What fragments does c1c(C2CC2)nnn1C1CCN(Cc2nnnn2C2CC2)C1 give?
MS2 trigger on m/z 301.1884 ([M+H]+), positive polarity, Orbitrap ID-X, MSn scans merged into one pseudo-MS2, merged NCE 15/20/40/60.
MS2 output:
质荷比       相对强度 (%)  归属
42.0338   9         C2H4N+
55.0541   8         C4H7+
65.0385   3         C5H5+
67.0415   4         C4H5N+
67.0541   4         C5H7+
80.0493   4         C5H6N+
82.0650   69        C5H8N+
83.0728   5         C5H9N+
84.0807   26        C5H10N+
94.0650   2
95.0604   5
106.0650  3
108.0807  3
120.0808  4
134.0964  3
135.0917  14        C8H11N2+
163.1232  100
164.1185  8         C9H14N3+
191.1296  16        C10H15N4+
301.1903  11
